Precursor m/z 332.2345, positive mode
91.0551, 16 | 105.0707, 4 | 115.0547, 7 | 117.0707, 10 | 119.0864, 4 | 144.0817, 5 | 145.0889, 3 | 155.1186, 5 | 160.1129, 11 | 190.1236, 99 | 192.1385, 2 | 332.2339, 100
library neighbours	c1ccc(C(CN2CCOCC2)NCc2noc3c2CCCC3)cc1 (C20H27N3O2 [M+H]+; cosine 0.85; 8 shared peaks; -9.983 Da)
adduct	[M+H]+
neutral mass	331.2260
formula	C19H29N3O2
fragments	190.1236 C12H16NO+, 160.1129 C11H14N+, 117.0707 C9H9+, 115.0547 C9H7+, 91.0551 C7H7+
smiles	CN1CCN(C(=O)CCN2CCOC(C)(c3ccccc3)C2)CC1
instrument	Bruker timsTOF Pro 2
collision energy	20/40/60 eV combined
ccs	179.4
